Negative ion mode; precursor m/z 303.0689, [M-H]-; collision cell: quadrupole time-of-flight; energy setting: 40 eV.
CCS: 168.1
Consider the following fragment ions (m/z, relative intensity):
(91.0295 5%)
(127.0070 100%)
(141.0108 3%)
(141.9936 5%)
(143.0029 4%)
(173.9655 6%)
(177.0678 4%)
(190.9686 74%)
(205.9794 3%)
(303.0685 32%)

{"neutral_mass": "304.0761", "formula": "C11H17ClN4O2S", "rdbe": "5", "smiles": "c1nc(N)c(S(=O)(=O)NCC2CCCCN2)cc1Cl", "name": "2-amino-5-chloro-N-[(piperidin-2-yl)methyl]pyridine-3-sulfonamide"}
